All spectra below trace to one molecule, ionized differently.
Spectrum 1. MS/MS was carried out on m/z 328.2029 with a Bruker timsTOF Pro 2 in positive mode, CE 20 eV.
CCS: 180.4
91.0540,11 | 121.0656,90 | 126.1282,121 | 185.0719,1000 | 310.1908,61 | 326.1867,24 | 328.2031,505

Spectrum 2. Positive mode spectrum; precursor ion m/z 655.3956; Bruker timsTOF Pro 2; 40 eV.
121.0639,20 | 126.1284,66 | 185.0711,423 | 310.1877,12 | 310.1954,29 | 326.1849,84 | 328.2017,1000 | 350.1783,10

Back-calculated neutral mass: 327.1956 from 328.2029 as [M+H]+, 327.1942 from 655.3956 as [2M+H]+.
Q: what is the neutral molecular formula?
C19H25N3O2
Fragment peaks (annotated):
from the [2M+H]+ precursor, 328.2017 C19H26N3O2+; 326.1849 C19H24N3O2+; 185.0711 C11H9N2O+; 126.1284 C8H16N+
Any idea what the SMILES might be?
Cn1cc(C(=O)N2CCC(O)CC(C)(C)C2)c(-c2ccccc2)n1
Name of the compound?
6,6-dimethyl-1-(1-methyl-3-phenyl-1H-pyrazole-4-carbonyl)azepan-4-ol
